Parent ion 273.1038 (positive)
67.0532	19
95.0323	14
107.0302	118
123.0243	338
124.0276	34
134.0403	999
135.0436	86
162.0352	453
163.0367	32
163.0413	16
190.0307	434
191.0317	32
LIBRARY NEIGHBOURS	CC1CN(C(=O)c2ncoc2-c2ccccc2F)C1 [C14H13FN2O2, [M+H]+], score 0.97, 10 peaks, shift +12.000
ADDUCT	[M+H-H2O]+
FORMULA	C15H15FN2O3
SMILES	c1nc(C(=O)NC2CCCC2O)c(-c2ccc(F)cc2)o1
NAME	5-(4-fluorophenyl)-N-(2-hydroxycyclopentyl)-1,3-oxazole-4-carboxamide
INSTRUMENT	Bruker timsTOF Pro 2
COLLISION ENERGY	40 eV
CCS	158.9
